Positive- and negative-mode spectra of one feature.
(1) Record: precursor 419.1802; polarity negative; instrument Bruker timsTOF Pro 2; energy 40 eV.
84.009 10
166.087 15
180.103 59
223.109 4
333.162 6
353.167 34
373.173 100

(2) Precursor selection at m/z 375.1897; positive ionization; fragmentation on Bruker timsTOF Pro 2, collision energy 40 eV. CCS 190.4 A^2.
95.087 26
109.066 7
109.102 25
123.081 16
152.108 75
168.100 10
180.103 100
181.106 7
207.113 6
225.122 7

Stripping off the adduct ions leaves 374.1820 from 419.1802 as [M+HCOO]-, 374.1824 from 375.1897 as [M+H]+.
1. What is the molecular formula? C18H25F3N2O3
2. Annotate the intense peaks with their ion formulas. from the [M+HCOO]- precursor, 373.173 C18H24F3N2O3-, 353.167 C18H23F2N2O3-, 180.103 C10H14NO2-, 166.087 C9H12NO2-, 84.009 C3H2NO2-
3. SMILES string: C1CCC2(CC1)CC(=O)N(CC(=O)NC1CCCC(C(F)(F)F)C1)C2=O
